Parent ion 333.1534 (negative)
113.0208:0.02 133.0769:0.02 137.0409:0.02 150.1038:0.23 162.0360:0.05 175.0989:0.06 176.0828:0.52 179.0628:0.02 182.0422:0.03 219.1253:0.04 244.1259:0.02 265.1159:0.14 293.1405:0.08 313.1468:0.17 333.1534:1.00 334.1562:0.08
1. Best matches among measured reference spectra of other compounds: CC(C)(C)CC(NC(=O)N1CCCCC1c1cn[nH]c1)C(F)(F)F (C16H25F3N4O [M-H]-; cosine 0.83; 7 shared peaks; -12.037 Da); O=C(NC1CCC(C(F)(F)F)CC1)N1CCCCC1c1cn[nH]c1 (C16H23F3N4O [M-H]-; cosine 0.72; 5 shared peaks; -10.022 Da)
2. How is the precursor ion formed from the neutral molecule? [M-H]-
3. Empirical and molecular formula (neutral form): C17H20F2N4O
4. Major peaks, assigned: 313.1468 C17H18FN4O-; 293.1405 C17H17N4O-; 265.1159 C14H15F2N2O-; 176.0828 C9H10N3O-; 150.1038 C8H12N3-
5. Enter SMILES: CC(NC(=O)N1CCCCC1c1cn[nH]c1)c1cccc(F)c1F
6. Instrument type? Bruker timsTOF Pro 2
7. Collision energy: 20 eV
8. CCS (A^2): 176.9
